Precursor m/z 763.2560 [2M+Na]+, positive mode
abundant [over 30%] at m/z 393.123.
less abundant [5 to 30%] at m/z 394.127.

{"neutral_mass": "370.1329", "formula": "C20H19FN2O4", "precursor_ion": "C40H38F2N4NaO8+", "instrument": "Bruker timsTOF Pro 2", "collision_energy": "40 eV", "ccs": "278.2"}
